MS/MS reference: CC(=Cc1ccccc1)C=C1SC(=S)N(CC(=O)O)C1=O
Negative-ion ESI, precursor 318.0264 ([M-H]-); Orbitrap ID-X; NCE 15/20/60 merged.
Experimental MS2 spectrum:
peaks <- data.frame(mz = c(41.998, 57.975, 71.991, 99.986, 103.963, 173.042, 175.058, 182.981, 201.037, 240.048, 244.043, 260.020, 274.036),
  int = c(15, 100, 4, 72, 7, 6, 4, 3, 3, 3, 7, 5, 71),
  label = c("CNO-", "CNS-", "C2H2NS-", "C3H2NOS-", "C2H2NS2-", "C11H9S-", "C11H11S-", "C7H5NOS2-", "C12H9OS-", "C14H10NOS-", "C13H10NO2S-", "C13H10NOS2-", "C14H12NOS2-"))
